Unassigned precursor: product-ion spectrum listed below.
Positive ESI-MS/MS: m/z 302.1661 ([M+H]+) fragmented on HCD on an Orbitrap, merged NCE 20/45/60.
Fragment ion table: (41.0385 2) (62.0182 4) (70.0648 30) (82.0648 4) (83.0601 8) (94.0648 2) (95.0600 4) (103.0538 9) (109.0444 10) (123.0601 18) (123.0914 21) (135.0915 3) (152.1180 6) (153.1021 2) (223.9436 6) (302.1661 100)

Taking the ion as [M+H]+, the neutral mass is 302.1661 - 1.0073 = 301.1588 Da.
Of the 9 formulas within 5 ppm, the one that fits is C17H20FN3O (-0.7 ppm, RDBE 9).
Fragments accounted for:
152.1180 C8H14N3+, loss of C9H7FO
123.0914 C7H11N2+, loss of C10H10FNO
123.0601 C8H8F+, loss of C9H13N3O
109.0444 C7H6F+, loss of C10H15N3O; fluorobenzyl
103.0538 C8H7+, loss of C9H14FN3O
83.0601 C4H7N2+, loss of C13H14FNO
70.0648 C4H8N+, loss of C13H13FN2O
Bond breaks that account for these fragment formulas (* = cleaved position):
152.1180 *N1CC(Cn2ccnc2C)C1
123.0601 *CCc1ccccc1F
109.0444 *Cc1ccccc1F
103.0538 *CCc1ccccc1*
Conclusion: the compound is Cc1nccn1CC1CN(C(=O)CCc2ccccc2F)C1, formula C17H20FN3O.
